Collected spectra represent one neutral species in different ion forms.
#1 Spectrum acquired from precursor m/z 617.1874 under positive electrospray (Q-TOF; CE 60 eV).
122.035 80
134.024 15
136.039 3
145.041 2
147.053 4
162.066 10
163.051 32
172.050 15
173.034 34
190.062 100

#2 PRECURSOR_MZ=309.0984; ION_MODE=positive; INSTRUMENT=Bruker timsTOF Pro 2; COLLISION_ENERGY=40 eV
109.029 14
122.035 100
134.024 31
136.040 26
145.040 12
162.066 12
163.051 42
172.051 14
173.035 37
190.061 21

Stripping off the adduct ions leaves 308.0901 from 617.1874 as [2M+H]+, 308.0911 from 309.0984 as [M+H]+.
FORMULA	C16H12N4O3
FRAGMENTS	from the [2M+H]+ precursor, 190.062 C9H8N3O2+; 173.034 C9H5N2O2+; 172.050 C9H6N3O+; 162.066 C8H8N3O+
SMILES	N#Cc1cccc(OCc2ccoc2C(=O)Nc2cn[nH]c2)c1
NAME	3-[(3-cyanophenoxy)methyl]-N-(1H-pyrazol-4-yl)furan-2-carboxamide
